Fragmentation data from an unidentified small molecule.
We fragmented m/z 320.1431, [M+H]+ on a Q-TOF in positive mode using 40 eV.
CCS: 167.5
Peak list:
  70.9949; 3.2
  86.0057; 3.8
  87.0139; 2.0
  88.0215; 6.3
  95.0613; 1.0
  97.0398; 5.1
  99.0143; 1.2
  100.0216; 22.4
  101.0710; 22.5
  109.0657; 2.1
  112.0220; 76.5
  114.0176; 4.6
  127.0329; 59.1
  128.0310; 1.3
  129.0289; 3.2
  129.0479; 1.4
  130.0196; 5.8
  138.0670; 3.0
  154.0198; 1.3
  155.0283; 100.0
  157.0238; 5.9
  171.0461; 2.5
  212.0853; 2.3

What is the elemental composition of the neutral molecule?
C16H21N3O2S
In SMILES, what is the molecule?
Cc1ncc(CNC(=O)NCC(C)Oc2ccccc2C)s1
